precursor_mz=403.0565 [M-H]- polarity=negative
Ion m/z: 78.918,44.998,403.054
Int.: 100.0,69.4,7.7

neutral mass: 404.0637
formula: C21H17BrN4
instrument: Orbitrap ID-X
collision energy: NCE 45%
